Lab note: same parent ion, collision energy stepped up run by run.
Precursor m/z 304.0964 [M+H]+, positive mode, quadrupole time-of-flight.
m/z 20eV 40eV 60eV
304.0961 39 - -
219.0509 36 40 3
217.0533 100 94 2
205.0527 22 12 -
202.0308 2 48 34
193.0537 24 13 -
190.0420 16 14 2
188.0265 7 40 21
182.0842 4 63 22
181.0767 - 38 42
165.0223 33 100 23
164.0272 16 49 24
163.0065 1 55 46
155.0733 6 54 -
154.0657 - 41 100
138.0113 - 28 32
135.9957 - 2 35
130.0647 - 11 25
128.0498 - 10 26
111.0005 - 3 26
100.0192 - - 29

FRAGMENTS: 217.0533 C12H10ClN2+; 205.0527 C11H10ClN2+; 193.0537 C10H10ClN2+; 190.0420 C11H9ClN+; 188.0265 C11H7ClN+; 182.0842 C12H10N2+; 181.0767 C12H9N2+; 165.0223 C8H6ClN2+
FORMULA: C14H14ClN5O
SMILES: C1N(c2cc(Cl)ccc2C#N)CCC1(O)Cn1ccnn1
